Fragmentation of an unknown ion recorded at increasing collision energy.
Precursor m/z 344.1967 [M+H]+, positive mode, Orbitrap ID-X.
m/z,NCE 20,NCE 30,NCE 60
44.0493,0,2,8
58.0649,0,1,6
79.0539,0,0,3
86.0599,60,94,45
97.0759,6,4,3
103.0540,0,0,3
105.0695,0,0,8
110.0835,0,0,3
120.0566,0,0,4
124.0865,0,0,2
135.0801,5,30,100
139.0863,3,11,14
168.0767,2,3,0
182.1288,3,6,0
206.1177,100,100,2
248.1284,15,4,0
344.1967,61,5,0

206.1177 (C12H16NO2+) is most intense at low collision energy but is overtaken by 135.0801 (C9H11O+) at high collision energy.
Assign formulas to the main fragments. 248.1284 C14H18NO3+; 206.1177 C12H16NO2+; 139.0863 C7H11N2O+; 135.0801 C9H11O+; 86.0599 C4H8NO+
What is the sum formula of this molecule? C19H25N3O3
Proposed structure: c1(CC(=O)N2CCOCC2c2c(C)n[nH]c2C)ccc(C)c(OC)c1
